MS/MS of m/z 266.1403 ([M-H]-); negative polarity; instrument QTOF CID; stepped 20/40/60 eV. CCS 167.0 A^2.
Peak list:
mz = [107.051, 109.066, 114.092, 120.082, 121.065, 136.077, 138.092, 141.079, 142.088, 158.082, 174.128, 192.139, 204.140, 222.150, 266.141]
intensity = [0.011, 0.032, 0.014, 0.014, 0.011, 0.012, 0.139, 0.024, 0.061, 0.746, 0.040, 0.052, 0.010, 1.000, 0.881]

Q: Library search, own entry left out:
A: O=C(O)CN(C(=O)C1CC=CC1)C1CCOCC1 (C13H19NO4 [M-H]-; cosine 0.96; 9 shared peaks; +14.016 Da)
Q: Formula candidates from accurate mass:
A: C14H21NO4 (+1.9 ppm), C9H22ClN5O2 (+5.1 ppm), C12H26FNS2 (-5.6 ppm), C8H22N5O3P (+5.8 ppm), C7H18FN7O3 (+7.7 ppm); 12 CHNOPSFCl formulas within 10 ppm
Q: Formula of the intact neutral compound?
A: C14H21NO4
Q: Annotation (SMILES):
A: O=C(O)CN(C(=O)C1CC=CCC1)C1CCOCC1
